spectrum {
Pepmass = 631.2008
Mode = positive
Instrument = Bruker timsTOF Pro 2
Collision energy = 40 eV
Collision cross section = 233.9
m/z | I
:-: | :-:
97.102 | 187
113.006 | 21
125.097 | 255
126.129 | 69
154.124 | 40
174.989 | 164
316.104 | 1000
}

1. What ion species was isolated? [2M+H]+
2. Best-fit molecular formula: C14H21NO3S2
3. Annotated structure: O=S(C)(=O)c1ccc(CNC(=O)C2CCC(C)CC2)s1
